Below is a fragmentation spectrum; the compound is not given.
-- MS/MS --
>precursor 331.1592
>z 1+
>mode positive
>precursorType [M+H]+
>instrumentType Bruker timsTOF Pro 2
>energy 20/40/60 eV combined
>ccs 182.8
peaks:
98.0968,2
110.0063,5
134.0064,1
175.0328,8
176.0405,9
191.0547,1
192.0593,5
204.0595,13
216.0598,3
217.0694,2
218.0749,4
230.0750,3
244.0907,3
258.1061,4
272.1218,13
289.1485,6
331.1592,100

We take [M+H]+, so the intact neutral weighs 331.1592 - 1.0073 = 330.1519 Da.
For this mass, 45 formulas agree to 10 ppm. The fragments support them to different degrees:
C11H21F3N4O4 +1.3 ppm, 91%
C17H22N4OS +1.5 ppm, 99%
C16H24ClFN2O2 +2.7 ppm, 89%
C15H24FN2O3P +3.2 ppm, 89%
C10H19FN10S +6.2 ppm, 97%
C10H19FN10S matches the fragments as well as C17H22N4OS; still, the formula is C17H22N4OS (+1.5 ppm, RDBE 9).
Annotated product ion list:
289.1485 C15H21N4S+, loss of ketene (C2H2O)
272.1218 C15H18N3S+, loss of C2H5NO
218.0749 C11H12N3S+, loss of C6H11NO
204.0595 C10H10N3S+, loss of C7H13NO
192.0593 C9H10N3S+, loss of C8H13NO
176.0405 C9H8N2S+, loss of C8H15N2O
175.0328 C9H7N2S+, loss of C8H16N2O
Annotated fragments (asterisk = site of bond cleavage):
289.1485 *NCC1CCN(c2cc(C)nc(-c3cccs3)n2)CC1
272.1218 *CC1CCN(c2cc(C)nc(-c3cccs3)n2)CC1
192.0593 *N(*)c1cc(C)nc(-c2cccs2)n1
176.0405 *c1cc(C)nc(-c2cccs2)n1
It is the C17H22N4OS compound drawn as CC(=O)NCC1CCN(c2cc(C)nc(-c3cccs3)n2)CC1.
